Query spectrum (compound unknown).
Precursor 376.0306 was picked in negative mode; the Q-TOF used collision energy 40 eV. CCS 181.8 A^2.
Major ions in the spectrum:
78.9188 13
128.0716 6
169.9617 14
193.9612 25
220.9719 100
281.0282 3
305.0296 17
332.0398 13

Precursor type [M-H]-; M(neutral) = 376.0306 + 1.0073 = 377.0379 Da.
Allowing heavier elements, C16H16BrN3O3 fits at +1.0 ppm (RDBE 10).
Identify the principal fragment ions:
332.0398 C15H15BrN3O-, loss of carbon dioxide (CO2)
305.0296 C14H14BrN2O-, loss of C2HNO2
220.9719 C9H6BrN2-, loss of C7H9NO3
128.0716 C6H10NO2-, loss of C10H5BrN2O
78.9188 Br-, loss of C16H15N3O3; bromide
Bond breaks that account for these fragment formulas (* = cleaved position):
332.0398 *C1CCCN(C(=O)c2cnn(-c3ccc(Br)cc3)c2)C1
220.9719 *c1cnn(-c2ccc(Br)cc2)c1
128.0716 *N1CCCC(C(=O)O)C1
Best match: O=C(O)C1CCCN(C(=O)c2cnn(-c3ccc(Br)cc3)c2)C1 [C16H16BrN3O3]
